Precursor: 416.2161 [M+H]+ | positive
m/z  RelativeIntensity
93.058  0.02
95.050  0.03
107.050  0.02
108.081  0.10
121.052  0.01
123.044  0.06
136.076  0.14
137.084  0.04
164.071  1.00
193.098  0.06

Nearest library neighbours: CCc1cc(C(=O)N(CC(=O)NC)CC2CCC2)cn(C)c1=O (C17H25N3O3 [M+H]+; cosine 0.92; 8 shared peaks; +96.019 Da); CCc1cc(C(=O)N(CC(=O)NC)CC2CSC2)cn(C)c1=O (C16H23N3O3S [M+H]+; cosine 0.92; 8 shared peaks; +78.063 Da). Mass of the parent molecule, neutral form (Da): 415.2083. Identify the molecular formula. C20H28F3N3O3. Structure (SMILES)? CCc1cc(C(=O)N(CC(=O)NC)CC2CCC(C(F)(F)F)CC2)cn(C)c1=O. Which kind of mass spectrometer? Bruker timsTOF Pro 2. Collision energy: 60 eV. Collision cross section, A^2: 197.2.
